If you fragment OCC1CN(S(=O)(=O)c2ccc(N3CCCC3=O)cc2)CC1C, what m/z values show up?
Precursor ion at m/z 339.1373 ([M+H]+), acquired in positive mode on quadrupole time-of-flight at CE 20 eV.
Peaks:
#ProductMz Height ion
98.097 7 C6H12N+
114.092 9 C6H12NO+
160.076 11 C10H10NO+
176.071 8
188.083 4
224.038 83 C10H10NO3S+
321.128 10 C16H21N2O3S+
339.138 100 C16H23N2O4S+
CCS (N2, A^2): 179.5
